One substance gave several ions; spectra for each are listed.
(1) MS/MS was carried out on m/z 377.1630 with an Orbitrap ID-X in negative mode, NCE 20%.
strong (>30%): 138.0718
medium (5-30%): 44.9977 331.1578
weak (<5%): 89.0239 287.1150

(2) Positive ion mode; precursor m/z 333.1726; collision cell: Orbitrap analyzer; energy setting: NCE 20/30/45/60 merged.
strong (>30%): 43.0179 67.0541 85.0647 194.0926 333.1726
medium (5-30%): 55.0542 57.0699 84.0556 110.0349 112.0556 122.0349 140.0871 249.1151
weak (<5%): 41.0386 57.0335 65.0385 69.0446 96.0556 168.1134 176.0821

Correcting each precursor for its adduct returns 332.1648 from 377.1630 as [M+HCOO]-; 332.1653 from 333.1726 as [M+H]+.
Elemental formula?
C17H21FN4O2
Which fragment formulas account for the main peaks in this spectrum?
from the [M+HCOO]- precursor, 331.1578 C17H20FN4O2-, 138.0718 C8H9FN-
Connectivity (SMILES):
c1nn(CC2CCCO2)cc1NC(=O)Nc1ccc(CC)c(F)c1
